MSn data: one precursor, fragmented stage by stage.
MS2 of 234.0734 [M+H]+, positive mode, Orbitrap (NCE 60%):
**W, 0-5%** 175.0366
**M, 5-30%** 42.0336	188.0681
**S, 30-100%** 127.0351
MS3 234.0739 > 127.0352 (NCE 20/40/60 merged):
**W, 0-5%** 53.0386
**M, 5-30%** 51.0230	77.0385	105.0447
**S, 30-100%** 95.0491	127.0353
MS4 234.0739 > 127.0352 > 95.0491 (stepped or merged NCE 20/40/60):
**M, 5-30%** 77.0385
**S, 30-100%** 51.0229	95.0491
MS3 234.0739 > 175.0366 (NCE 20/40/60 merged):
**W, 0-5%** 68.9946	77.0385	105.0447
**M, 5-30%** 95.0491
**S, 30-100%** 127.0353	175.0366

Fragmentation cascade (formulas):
C10H11F3NO2+ -(C3H6FNO2)-> C7H5F2+
C10H11F3NO2+ -(C2H5NO)-> C8H6F3O+
1. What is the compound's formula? C10H10F3NO2
2. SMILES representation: CNC(C(=O)O)c1ccc(C(F)(F)F)cc1
